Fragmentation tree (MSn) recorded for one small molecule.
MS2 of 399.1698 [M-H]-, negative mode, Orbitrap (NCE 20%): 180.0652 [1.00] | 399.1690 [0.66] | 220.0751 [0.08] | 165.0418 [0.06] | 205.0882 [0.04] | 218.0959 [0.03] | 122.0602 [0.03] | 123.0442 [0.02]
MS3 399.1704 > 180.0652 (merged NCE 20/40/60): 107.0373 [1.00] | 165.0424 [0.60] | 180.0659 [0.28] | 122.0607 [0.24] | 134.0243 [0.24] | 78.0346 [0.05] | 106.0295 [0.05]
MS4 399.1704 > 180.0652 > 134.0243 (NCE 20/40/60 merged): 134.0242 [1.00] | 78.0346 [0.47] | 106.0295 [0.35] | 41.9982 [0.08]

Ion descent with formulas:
C25H23N2O3- -(C16H13N)-> C9H10NO3- -(C2H6O)-> C7H4NO2-
- What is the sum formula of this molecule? C25H24N2O3
- Annotation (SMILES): c1ccc2[nH]cc(C(CNC(=O)COc3ccc(OC)cc3)c3ccccc3)c2c1
